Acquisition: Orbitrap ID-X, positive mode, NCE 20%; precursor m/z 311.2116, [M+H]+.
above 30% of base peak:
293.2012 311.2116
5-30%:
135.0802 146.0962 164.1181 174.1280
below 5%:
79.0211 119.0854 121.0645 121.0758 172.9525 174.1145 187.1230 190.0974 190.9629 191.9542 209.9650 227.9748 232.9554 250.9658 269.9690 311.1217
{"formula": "C20H26N2O", "smiles": "c1(C)ccc(C(O)CN2CCN(c3ccccc3C)CC2)cc1", "name": "1-(4-METHYLPHENYL)-2-[4-(2-METHYLPHENYL)PIPERAZIN-1-YL]ETHAN-1-OL"}
